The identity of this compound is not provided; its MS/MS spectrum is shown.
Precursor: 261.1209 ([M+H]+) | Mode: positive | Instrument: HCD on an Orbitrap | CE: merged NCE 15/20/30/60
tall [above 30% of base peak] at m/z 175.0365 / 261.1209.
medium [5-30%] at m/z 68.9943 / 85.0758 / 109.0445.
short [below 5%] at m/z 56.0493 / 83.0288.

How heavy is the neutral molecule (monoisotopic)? 260.1136. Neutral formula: C12H15F3N2O. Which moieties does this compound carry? secondary amine, tertiary amine, benzene ring, piperazine, trifluoromethyl. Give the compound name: 1-[4-(trifluoromethoxy)benzyl]piperazine. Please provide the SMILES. FC(F)(F)Oc1ccc(CN2CCNCC2)cc1.
